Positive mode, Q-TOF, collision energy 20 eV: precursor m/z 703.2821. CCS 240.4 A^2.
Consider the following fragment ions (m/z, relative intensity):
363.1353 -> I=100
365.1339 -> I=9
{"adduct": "[2M+Na]+", "formula": "C16H24N2O4S", "rdbe": "6"}
